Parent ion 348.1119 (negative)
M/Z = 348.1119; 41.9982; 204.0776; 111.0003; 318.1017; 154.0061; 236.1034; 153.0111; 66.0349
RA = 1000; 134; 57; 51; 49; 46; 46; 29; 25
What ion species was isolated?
[M-H]-
Which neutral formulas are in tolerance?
C17H20ClN3O3 (-0.4 ppm), C14H23NO7S (-1.0 ppm), C13H21FN3O5P (-3.2 ppm); 35 CHNOPSFCl formulas within 5 ppm
Give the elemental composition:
C17H20ClN3O3
Interpreted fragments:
318.1017 C16H17ClN3O2-, 236.1034 C11H14N3O3-, 204.0776 C10H10N3O2-, 154.0061 C7H5ClNO-, 111.0003 C6H4Cl-, 41.9982 CNO-
Motif-indicating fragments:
41.9982 = cyanate
List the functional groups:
amide, methoxy, benzene ring, pyrazole, aryl chloride
Annotation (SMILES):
COCCn1cc(C2OCCC2NC(=O)c2ccc(Cl)cc2)cn1
MS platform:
Orbitrap ID-X, MSn scans merged into one pseudo-MS2
Collision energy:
stepped or merged NCE 20/40/45/60
